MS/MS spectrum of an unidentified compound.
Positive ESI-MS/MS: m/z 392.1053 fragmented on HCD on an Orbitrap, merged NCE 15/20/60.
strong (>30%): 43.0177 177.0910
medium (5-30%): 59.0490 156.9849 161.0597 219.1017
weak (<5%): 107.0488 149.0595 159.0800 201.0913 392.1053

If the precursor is [M+H]+, then M = 392.1053 - 1.0073 = 391.0980 Da.
Accurate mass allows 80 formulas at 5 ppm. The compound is C20H19ClFNO4 (-1.6 ppm, 11 rings plus double bonds).
Reading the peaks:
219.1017 C13H15O3+, loss of C7H5ClFNO
177.0910 C11H13O2+, loss of C9H7ClFNO2
161.0597 C10H9O2+, loss of C10H11ClFNO2
59.0490 C3H7O+, loss of C17H13ClFNO3
43.0177 C2H3O+, loss of C18H17ClFNO3
Suggested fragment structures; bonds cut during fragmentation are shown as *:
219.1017 *C1c2cc(C(C)=O)ccc2OC(C)(C)C1O
59.0490 *OC(*)(C)C
The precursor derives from Tonabersat (C20H19ClFNO4), SMILES CC(=O)c1ccc2c(c1)C(NC(=O)c1ccc(F)c(Cl)c1)C(O)C(C)(C)O2.
Likely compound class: Benzopyrans / 1-benzopyrans
